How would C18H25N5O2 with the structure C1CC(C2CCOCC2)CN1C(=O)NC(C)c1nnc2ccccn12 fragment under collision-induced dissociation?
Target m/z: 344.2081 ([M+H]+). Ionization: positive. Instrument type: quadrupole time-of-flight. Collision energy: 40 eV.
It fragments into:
strong (>30%): 146.072 [C8H8N3+] 189.078 [C9H9N4O+]
medium (5-30%): 93.045 [C5H5N2+] 120.056 [C6H6N3+] 156.139 [C9H18NO+] 182.118 [C10H16NO2+]
weak (<5%): 152.108 [C9H14NO+]
